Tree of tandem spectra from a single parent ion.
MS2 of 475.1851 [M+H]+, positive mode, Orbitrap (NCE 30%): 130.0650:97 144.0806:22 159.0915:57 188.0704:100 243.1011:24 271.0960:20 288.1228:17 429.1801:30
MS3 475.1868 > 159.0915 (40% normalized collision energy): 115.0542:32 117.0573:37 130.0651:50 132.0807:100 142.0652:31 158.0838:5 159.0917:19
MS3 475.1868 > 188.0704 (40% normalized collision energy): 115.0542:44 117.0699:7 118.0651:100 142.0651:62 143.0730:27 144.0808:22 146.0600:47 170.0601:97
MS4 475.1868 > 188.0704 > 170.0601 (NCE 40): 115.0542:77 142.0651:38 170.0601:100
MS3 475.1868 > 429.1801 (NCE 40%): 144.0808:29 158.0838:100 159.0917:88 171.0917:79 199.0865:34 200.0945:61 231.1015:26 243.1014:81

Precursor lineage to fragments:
C27H27N2O6+ -(C17H16O6)-> C10H11N2+
C27H27N2O6+ -(C16H17NO4)-> C11H10NO2+ -(H2O)-> C11H8NO+
C27H27N2O6+ -(CH2O2)-> C26H25N2O4+
- Which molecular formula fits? C27H26N2O6
- Candidate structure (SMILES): Cc1cc(OCC(=O)NC(Cc2c[nH]c3ccccc23)C(=O)O)c2c3c(c(=O)oc2c1)CCCC3
- Identified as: EiM07-17269
